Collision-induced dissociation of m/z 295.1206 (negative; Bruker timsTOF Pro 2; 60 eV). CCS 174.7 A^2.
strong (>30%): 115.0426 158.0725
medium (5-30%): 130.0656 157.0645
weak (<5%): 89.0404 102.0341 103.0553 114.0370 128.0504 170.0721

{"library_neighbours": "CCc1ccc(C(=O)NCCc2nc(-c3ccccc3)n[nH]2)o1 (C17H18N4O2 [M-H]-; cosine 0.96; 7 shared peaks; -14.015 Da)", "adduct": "[M-H]-", "neutral_mass": "296.1273", "formula": "C16H16N4O2", "smiles": "Cc1ccoc1C(=O)NCCc1nc(-c2ccccc2)n[nH]1", "name": "3-methyl-N-[2-(3-phenyl-1H-1,2,4-triazol-5-yl)ethyl]furan-2-carboxamide"}
